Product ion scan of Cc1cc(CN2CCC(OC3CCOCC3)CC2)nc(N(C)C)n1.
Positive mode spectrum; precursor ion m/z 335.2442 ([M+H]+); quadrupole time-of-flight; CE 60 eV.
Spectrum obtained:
68.0499 13 C4H6N+
71.0608 12
80.0498 14 C5H6N+
81.0572 8 C5H7N+
82.0653 15 C5H8N+
94.0656 10 C6H8N+
95.0611 11 C5H7N2+
98.0971 7 C6H12N+
107.0611 20 C6H7N2+
108.0689 45 C6H8N2+
114.0924 7 C6H12NO+
122.0846 12
123.0923 6
136.0879 45 C7H10N3+
138.1036 57 C7H12N3+
150.1034 38 C8H12N3+
151.1112 100 C10H15O+
164.1190 7 C9H14N3+
179.1300 12 C9H15N4+
203.1313 7 C11H15N4+
CCS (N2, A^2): 189.7
